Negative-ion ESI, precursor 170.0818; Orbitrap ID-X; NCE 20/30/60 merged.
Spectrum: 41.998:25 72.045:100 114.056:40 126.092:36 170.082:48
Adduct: [M-H]-
Neutral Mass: 171.0895
Formula: C8H13NO3
Neutral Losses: CO2 (carbon dioxide) to 126.092
Smiles: CCC(=O)N1CCC(C(=O)O)C1
Name: 1-propanoylpyrrolidine-3-carboxylic acid
